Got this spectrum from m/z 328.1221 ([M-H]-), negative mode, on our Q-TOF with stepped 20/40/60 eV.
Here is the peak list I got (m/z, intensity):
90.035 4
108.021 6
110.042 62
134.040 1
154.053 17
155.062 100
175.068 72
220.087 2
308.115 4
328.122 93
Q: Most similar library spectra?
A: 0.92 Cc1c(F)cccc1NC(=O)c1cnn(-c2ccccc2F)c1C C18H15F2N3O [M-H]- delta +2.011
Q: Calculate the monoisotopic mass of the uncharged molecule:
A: 329.1288
Q: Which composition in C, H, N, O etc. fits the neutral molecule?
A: C16H16FN5O2
Q: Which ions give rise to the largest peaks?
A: 308.115 C16H14N5O2-; 175.068 C10H8FN2-; 155.062 C10H7N2-
Q: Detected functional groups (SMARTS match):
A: amide, alcohol, benzene ring, pyrazole, aryl fluoride
Q: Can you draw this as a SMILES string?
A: Cc1c(C(=O)Nc2cnn(CCO)c2)cnn1-c1ccccc1F
Q: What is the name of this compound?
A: 1-(2-fluorophenyl)-N-[1-(2-hydroxyethyl)-1H-pyrazol-4-yl]-5-methyl-1H-pyrazole-4-carboxamide
